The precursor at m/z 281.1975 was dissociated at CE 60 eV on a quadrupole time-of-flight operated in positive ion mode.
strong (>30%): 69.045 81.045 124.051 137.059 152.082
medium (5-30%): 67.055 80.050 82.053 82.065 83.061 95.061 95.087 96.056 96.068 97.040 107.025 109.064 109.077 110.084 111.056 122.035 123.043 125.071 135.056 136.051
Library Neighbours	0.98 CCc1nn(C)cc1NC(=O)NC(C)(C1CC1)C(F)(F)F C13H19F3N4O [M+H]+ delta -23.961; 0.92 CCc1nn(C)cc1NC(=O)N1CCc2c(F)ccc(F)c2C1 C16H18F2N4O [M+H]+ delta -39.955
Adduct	[M+H]+
Formula	C14H24N4O2
Fragments	152.082 C7H10N3O+, 137.059 C8H9O2+, 124.051 C5H6N3O+, 81.045 C4H5N2+, 69.045 C3H5N2+
Smiles	C(=O)(NCC1(O)CCCCC1)Nc1cn(C)nc1CC
